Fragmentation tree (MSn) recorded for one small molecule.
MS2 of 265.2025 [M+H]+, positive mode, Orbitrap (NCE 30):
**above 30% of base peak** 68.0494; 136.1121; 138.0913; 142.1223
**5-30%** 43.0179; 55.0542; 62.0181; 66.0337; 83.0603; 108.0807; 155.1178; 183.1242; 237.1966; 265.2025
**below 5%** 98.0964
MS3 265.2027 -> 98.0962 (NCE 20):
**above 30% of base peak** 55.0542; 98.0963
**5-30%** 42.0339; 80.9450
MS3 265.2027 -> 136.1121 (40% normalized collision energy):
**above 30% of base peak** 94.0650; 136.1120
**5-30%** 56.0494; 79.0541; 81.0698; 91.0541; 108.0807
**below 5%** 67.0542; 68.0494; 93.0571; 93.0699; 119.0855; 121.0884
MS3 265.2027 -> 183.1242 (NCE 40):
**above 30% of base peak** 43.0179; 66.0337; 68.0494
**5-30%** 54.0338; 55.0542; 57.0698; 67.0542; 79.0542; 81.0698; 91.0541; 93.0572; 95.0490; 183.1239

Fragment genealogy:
C14H25N4O+ -(C8H13N3O)-> C6H12N+
C14H25N4O+ -(C6H10)-> C8H15N4O+
1. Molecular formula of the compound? C14H24N4O
2. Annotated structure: CC1(Cn2cc(CNC3CCCCC3)nn2)COC1
